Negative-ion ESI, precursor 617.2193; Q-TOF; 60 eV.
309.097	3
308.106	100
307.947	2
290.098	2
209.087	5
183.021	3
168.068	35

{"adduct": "[2M-H]-", "formula": "C16H20ClNO3", "fragments": "308.106 C16H19ClNO3-, 168.068 C8H10NO3-", "rdbe": "7", "name": "4-(2-chloro-4,5-dimethylbenzamido)cyclohexane-1-carboxylic acid", "smiles": "Cc1cc(Cl)c(C(=O)NC2CCC(C(=O)O)CC2)cc1C"}
